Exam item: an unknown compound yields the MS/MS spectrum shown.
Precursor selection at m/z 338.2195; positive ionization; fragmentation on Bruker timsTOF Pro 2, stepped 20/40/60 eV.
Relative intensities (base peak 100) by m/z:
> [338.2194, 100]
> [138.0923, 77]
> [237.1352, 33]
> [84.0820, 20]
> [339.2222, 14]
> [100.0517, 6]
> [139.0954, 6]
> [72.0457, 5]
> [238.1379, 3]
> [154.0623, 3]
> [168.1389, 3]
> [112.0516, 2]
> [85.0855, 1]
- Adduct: [M+H]+
- Neutral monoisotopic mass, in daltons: 337.2114
- What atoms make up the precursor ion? C16H28N5O3+
- Top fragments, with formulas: 237.1352 C11H17N4O2+, 138.0923 C8H12NO+, 84.0820 C5H10N+
- Determine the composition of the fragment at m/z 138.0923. C8H12NO+
- Which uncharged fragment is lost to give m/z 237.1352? C5H11NO
- What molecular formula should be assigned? C16H27N5O3
- Ring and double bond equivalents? 6
- Present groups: amide, methoxy, tertiary amine, pyrrolidine
- Report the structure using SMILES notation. C(CC(=O)NC1CCCC1N1CCC(OC)C1)n1ncn(C)c1=O
